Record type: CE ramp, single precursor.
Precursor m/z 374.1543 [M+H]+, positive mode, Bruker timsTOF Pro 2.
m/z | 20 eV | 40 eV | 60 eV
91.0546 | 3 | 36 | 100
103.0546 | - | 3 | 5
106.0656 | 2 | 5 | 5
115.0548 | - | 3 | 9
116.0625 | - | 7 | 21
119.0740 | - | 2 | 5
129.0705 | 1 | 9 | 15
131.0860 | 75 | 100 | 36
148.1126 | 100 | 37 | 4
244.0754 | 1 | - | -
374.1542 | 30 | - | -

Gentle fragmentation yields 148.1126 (C10H14N+) as the main ion, while stronger fragmentation makes 91.0546 (C7H7+) the main ion.
FRAGMENTS	148.1126 C10H14N+, 131.0860 C10H11+, 129.0705 C10H9+, 116.0625 C9H8+, 91.0546 C7H7+
FORMULA	C19H23N3O3S
SMILES	NS(=O)(=O)c1ccc(CCNC(=O)NC(c2ccccc2)C2CC2)cc1
